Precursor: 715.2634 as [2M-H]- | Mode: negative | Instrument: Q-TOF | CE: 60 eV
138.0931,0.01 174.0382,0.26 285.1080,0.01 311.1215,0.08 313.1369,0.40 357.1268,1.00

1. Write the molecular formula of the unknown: C19H22N2O3S
2. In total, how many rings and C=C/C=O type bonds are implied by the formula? 10
3. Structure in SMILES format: c1(-c2nc(C)cs2)cccc(C(=O)N2CCCC(CCC(=O)O)C2)c1
